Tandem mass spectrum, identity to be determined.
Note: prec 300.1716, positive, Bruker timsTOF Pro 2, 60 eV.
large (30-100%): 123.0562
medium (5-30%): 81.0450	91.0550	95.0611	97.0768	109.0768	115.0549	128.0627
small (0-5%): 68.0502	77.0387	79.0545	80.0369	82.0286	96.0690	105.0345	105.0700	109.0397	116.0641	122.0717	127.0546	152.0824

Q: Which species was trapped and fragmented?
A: [M+H]+
Q: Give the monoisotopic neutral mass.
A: 299.1634
Q: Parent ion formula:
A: C17H22N3O2+
Q: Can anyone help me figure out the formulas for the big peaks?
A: 123.0562 C6H7N2O+, 97.0768 C5H9N2+, 91.0550 C7H7+
Q: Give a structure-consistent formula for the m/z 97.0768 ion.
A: C5H9N2+
Q: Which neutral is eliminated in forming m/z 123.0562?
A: C11H15NO
Q: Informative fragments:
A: 91.0550 = benzyl/tropylium; 77.0387 = phenyl
Q: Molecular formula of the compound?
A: C17H21N3O2
Q: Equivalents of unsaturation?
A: 9
Q: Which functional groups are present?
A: amide, benzene ring, pyrazole
Q: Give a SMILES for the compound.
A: Cc1cc(C(=O)NCC2CCOC2c2ccccc2)n(C)n1
